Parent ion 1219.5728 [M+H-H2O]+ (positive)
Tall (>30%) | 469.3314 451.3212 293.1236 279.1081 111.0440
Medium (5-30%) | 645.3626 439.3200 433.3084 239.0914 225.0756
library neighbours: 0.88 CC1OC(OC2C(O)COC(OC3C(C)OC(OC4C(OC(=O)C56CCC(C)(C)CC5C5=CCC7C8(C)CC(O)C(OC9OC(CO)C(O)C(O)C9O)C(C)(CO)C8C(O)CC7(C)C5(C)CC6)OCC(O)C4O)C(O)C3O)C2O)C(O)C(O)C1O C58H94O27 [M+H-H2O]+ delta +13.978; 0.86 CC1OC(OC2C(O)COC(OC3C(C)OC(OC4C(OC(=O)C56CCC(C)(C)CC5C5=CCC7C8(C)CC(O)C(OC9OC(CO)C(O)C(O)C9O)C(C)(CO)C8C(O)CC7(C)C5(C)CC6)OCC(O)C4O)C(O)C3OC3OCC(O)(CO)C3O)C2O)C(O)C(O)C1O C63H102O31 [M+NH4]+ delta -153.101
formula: C58H92O28
fragments: 645.3626 C36H53O10+; 293.1236 C12H21O8+; 279.1081 C11H19O8+; 111.0440 C6H7O2+
class: Terpene glycosides
np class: Terpenoids > Triterpenoids
name: Butyroside C
smiles: CC1OC(OC2C(O)COC(OC3C(C)OC(OC4C(OC(=O)C56CCC(C)(C)CC5C5=CCC7C8(C)CC(O)C(OC9OC(C(=O)O)C(O)C(O)C9O)C(C)(CO)C8C(O)CC7(C)C5(C)CC6)OCC(O)C4O)C(O)C3O)C2O)C(O)C(O)C1O
reported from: Mimusops laurifolia, Mimusops elengi
instrument: Orbitrap ID-X
collision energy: NCE 15%
